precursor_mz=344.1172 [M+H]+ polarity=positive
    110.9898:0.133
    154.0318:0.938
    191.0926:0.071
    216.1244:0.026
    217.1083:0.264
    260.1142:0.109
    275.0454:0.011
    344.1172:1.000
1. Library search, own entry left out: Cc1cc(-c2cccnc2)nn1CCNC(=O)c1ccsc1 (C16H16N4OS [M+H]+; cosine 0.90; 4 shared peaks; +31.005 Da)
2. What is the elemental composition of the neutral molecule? C16H17N5O2S
3. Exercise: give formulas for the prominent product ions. 217.1083 C11H13N4O+, 154.0318 C7H8NOS+, 110.9898 C5H3OS+
4. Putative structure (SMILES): Cc1cc(C)n(-c2ccc(=O)n(CCNC(=O)c3cccs3)n2)n1
5. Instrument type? Orbitrap ID-X
6. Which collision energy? NCE 20%
